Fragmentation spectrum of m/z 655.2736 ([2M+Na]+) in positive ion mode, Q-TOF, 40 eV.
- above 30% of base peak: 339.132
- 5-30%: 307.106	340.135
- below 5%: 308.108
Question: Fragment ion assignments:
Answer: 339.132 C17H20N2NaO4+; 307.106 C16H16N2NaO3+
Question: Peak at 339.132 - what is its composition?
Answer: C17H20N2NaO4+
Question: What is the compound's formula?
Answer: C17H20N2O4
Question: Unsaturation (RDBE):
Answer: 9
Question: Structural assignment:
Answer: COC(CNC(=O)c1ccc(Oc2cccc(C)c2)cn1)OC
